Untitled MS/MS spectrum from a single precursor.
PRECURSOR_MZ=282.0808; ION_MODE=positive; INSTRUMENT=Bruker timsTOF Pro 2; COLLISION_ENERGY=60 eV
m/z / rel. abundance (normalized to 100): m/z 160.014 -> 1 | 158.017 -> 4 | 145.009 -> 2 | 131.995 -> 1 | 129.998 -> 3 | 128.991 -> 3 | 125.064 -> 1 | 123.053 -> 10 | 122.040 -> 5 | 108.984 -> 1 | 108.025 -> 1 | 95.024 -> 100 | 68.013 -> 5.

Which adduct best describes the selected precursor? [M+H]+
Parent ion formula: C13H14ClFN3O+
Q: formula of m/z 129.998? C6H4ClF+
Precursor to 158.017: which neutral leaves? C6H8N2O
Which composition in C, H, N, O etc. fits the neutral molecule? C13H13ClFN3O
What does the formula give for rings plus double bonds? 8
Connectivity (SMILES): CCn1cc(C(=O)N(C)c2ccc(F)c(Cl)c2)cn1
